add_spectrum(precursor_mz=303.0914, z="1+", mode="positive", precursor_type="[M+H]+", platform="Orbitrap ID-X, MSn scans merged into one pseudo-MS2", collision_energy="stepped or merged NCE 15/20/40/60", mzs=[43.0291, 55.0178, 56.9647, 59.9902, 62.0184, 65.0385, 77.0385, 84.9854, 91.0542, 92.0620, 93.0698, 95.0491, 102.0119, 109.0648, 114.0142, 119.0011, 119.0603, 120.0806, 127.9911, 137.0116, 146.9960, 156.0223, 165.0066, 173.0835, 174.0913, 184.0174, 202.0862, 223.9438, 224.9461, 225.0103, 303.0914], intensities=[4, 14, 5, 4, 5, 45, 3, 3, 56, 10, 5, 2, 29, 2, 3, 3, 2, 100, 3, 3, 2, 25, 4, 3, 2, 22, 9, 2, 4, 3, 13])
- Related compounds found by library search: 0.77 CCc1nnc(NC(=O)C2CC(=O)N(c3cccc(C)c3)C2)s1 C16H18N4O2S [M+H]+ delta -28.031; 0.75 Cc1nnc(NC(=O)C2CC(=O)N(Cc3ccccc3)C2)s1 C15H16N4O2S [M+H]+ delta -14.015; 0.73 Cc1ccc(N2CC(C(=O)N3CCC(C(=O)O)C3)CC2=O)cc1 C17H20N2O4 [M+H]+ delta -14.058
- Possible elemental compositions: C14H11F5N2 (-0.4 ppm), C14H14N4O2S (+1.2 ppm), C9H18O11 (-2.6 ppm), C12H19N2O3PS (-4.2 ppm); 26 CHNOPSFCl formulas within 5 ppm
- Formula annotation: C14H14N4O2S
- Which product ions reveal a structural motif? 77.0385 = phenyl
- Enter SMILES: Cc1ccc(N2CC(C(=O)Nc3nncs3)CC2=O)cc1
